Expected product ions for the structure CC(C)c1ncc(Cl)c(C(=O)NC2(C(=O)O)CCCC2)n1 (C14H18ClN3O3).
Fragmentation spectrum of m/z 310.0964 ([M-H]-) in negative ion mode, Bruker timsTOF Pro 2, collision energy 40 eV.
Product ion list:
121.077 39 C7H9N2-
149.109 20
187.124 20
201.091 100
202.098 50 C11H12N3O-
202.134 28 C12H16N3-
214.098 39 C12H12N3O-
230.130 84 C13H16N3O-
